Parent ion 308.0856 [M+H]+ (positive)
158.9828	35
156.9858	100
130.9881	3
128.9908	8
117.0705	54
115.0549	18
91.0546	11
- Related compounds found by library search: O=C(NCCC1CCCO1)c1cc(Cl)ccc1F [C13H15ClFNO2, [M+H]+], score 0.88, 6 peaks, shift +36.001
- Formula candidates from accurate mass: C16H15ClFNO2 (+2.6 ppm), C15H15FNO3P (+3.1 ppm), C12H19FNO3PS (-7.8 ppm), C8H16F3N3O4S (-9.9 ppm); 53 CHNOPSFCl formulas within 10 ppm
- Predicted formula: C16H15ClFNO2
- Major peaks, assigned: 156.9858 C7H3ClFO+, 128.9908 C6H3ClF+, 91.0546 C7H7+
- Structure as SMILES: O=C(NCC(O)Cc1ccccc1)c1c(F)cccc1Cl
- Instrument: Bruker timsTOF Pro 2
- CE: 40 eV
- CCS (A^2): 166.4
